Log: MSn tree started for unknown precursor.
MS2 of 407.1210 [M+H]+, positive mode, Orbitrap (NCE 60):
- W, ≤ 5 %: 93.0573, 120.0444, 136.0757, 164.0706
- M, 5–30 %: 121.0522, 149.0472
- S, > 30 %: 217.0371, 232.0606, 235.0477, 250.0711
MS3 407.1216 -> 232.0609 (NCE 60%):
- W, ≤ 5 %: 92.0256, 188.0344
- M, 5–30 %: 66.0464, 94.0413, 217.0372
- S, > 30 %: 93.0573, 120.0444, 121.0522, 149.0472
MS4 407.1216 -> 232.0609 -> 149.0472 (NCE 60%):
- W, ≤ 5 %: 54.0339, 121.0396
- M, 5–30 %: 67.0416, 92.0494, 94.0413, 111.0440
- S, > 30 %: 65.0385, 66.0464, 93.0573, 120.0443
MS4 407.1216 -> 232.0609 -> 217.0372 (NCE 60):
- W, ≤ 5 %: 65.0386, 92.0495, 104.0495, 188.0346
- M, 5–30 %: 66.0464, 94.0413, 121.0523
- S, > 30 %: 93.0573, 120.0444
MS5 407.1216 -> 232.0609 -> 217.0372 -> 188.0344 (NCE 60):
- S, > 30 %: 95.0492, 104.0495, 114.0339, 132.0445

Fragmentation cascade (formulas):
C20H18F3N2O4+ -(C8H8F3N)-> C12H10NO4+ -(CH3)-> C11H7NO4+ -(CHO)-> C10H6NO3+
{"formula": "C20H17F3N2O4", "smiles": "c1cc(OC)c2c(O)c(C(=O)N(C)c3ccc(C(F)(F)F)cc3)c(=O)n(C)c2c1", "name": "Tasquinimod"}
